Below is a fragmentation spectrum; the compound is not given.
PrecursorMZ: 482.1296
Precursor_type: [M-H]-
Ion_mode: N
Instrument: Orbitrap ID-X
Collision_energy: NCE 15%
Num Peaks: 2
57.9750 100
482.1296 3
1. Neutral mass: 483.1377
2. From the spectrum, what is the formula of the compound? C23H22FN5O4S
3. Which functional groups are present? amide; methoxy; benzene ring; piperidine; aryl fluoride
4. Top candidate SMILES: n1nc(C(=O)N2CCC(C(=O)Nc3ccc(OC)cc3)CC2)sc1C(=O)Nc1ccc(F)cc1
5. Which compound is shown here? 1-{5-[(4-FLUOROPHENYL)CARBAMOYL]-1,3,4-THIADIAZOLE-2-CARBONYL}-N-(4-METHOXYPHENYL)PIPERIDINE-4-CARBOXAMIDE
